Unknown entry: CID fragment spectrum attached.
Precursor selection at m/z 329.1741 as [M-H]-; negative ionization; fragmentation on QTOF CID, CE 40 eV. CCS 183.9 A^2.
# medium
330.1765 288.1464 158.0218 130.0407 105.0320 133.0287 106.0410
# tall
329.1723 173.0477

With [M-H]- as the ion type, we get M = 329.1741 + 1.0073 = 330.1814.
Considering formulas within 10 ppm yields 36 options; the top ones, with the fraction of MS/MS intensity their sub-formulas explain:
C13H23FN6O3 -0.6 ppm, 72%
C14H27N4O3P -2.1 ppm, 72%
C16H22N6O2 +2.9 ppm, 84%
C16H30N2OS2 +4.3 ppm, 70%
C11H23ClN10 +5.5 ppm, 72%
Formula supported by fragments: C16H22N6O2, +2.9 ppm, RDBE 9.
Going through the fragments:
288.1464 C14H18N5O2-, loss of C2H3N
173.0477 C8H5N4O-, loss of C8H16N2O
130.0407 C7H4N3-, loss of C9H17N3O2
106.0410 C5H4N3-, loss of C11H17N3O2
Here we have 1'-methyl-4-{6-methyl-octahydro-2H-pyrido[4,3-b][1,4]oxazine-4-carbonyl}-1H,1'H-3,4'-bipyrazole, C16H22N6O2, whose SMILES is CN1CCC2OCCN(C(=O)c3c[nH]nc3-c3cnn(C)c3)C2C1.
